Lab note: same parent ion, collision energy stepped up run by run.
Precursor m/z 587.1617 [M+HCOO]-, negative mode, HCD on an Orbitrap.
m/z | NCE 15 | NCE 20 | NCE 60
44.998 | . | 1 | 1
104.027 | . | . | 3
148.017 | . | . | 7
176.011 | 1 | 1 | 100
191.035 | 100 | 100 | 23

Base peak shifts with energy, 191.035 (C10H7O4-) first, then 176.011 (C9H4O4-) at the top of the ramp.
1. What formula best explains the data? C24H30O14
2. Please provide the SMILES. COc1cc2ccc(=O)oc2cc1OC1OC(COC2OC(C)C(O)C(O)C2O)C(O)C(OC(C)=O)C1O
